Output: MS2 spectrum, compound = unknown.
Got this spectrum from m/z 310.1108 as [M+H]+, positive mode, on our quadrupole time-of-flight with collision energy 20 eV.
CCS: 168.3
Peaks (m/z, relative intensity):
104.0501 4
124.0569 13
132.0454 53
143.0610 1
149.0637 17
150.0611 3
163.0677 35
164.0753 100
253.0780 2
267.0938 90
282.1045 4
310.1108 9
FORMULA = C16H12FN5O
SMILES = Cc1ccc(F)c(-n2nnnc2COc2ccccc2C#N)c1
